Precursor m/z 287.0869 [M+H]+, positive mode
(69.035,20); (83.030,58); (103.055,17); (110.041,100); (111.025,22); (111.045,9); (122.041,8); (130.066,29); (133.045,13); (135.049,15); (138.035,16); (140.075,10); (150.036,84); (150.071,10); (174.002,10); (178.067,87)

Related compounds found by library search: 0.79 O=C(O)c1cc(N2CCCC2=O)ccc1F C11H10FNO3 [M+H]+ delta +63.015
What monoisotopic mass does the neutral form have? 286.0787
Which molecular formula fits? C12H15FN2O3S
Interpreted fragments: 178.067 C10H9FNO+; 150.036 C8H5FNO+; 138.035 C7H5FNO+; 110.041 C6H5FN+; 69.035 C4H5O+
Count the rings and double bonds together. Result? 6
Structure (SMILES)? CN(C)S(=O)(=O)c1cc(NC(=O)C2CC2)ccc1F
Instrument: Bruker timsTOF Pro 2
CE: 40 eV
Collision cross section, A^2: 164.1
